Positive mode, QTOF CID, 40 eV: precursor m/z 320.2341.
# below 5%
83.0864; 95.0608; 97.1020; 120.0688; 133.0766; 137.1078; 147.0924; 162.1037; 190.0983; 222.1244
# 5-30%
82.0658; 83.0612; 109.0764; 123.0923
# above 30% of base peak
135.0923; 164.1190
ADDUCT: [M+H]+
FORMULA: C18H29N3O2
SMILES: CC(C)(CC(=O)N1CCC(OC)(c2nccn2C)CC1)C1CC1
NAME: 3-cyclopropyl-1-[4-methoxy-4-(1-methyl-1H-imidazol-2-yl)piperidin-1-yl]-3-methylbutan-1-one
